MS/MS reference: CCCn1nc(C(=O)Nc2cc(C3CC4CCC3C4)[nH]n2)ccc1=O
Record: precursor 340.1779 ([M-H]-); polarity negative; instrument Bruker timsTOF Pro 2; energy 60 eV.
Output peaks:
{121.0279, 13%} {122.0355, 18%}[C5H4N3O-] {134.0356, 14%}[C6H4N3O-] {135.0437, 2%} {202.0986, 100%}[C11H12N3O-]
